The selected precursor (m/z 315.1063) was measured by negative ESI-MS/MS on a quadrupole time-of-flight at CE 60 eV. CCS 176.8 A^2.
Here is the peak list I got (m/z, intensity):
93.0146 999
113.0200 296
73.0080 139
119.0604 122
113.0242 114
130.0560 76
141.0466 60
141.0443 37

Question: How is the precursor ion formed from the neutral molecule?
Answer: [M-H]-
Question: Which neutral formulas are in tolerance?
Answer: C16H14F2N4O (0.0 ppm), C10H16F4N4O3 (-7.2 ppm), C17H23Cl2F (-7.9 ppm), C15H22Cl2N2O (+8.4 ppm), C12H20ClF3N2O2 (-9.4 ppm); 57 CHNOPSFCl formulas within 10 ppm
Question: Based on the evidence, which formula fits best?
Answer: C16H14F2N4O
Question: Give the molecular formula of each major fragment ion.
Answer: 141.0443 C9H5N2-; 113.0200 C6H3F2-; 93.0146 C6H2F-; 73.0080 C6H-
Question: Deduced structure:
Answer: OCc1cn(-c2ccc(NCc3ccc(F)c(F)c3)cc2)nn1
